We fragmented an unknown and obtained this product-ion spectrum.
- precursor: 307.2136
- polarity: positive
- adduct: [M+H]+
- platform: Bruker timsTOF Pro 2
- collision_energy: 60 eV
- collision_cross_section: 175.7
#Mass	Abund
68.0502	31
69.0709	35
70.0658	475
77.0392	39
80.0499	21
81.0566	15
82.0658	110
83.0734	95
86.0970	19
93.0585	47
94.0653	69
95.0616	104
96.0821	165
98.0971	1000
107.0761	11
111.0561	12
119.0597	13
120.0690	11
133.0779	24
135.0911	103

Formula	C16H26N4O2
Smiles	CN1CCC(OCC(=O)N2CCCC2c2cnn(C)c2)CC1
